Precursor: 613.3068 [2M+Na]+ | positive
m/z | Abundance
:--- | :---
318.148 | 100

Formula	C16H22FNO3
Instrument	Bruker timsTOF Pro 2
Collision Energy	20 eV
Ccs	240.9
